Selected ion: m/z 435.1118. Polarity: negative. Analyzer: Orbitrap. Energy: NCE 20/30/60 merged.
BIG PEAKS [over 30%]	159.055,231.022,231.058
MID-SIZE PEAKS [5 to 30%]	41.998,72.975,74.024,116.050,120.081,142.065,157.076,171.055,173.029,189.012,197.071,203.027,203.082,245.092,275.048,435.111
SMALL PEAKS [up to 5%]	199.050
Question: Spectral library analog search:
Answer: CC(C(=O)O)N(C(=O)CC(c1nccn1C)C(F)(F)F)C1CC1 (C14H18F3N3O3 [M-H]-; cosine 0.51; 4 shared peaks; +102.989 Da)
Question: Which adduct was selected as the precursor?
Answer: [M-H]-
Question: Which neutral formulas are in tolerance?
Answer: C19H26F2O5S2 (+0.2 ppm), C26H12N8 (+1.3 ppm), C22H20N4O4S (-3.3 ppm), C22H26ClO5P (-3.6 ppm); 132 CHNOPSFCl formulas within 5 ppm
Question: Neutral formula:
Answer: C22H20N4O4S
Question: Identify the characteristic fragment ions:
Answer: 74.024 = glycinate, 41.998 = cyanate
Question: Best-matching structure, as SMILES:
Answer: O=C(CCSc1nc(=O)c2ccccc2[nH]1)NC(Cc1c[nH]c2ccccc12)C(=O)O
Question: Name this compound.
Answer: rac-(2S)-3-(1H-indol-3-yl)-2-[3-[(4-oxo-3H-quinazolin-2-yl)sulfanyl]propanoylamino]propanoic acid
